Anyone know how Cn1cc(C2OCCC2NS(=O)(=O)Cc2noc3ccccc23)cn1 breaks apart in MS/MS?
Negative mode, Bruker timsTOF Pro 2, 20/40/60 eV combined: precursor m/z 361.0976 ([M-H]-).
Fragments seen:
# > 30 %
118.030 [C7H4NO-] 297.136
# 5–30 %
93.035 133.053 134.061 [C8H8NO-] 361.100 [C16H17N4O4S-]
# ≤ 5 %
63.964 [O2S-] 106.043 149.072 [C8H9N2O-] 313.129
CCS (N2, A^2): 180.9
